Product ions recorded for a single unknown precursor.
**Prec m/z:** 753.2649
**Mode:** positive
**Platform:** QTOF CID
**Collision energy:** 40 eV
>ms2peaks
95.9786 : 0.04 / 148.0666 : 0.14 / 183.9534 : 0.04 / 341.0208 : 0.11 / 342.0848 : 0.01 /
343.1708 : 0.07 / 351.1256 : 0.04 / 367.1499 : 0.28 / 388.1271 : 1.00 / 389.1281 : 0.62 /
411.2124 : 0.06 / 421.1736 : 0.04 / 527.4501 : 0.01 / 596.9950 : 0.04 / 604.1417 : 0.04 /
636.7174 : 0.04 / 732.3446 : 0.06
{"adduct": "[2M+Na]+", "formula": "C20H19N3O4", "smiles": "CNC(=O)c1ncoc1C1C2CC1N(C(=O)Cc1cc3ccccc3o1)C2"}
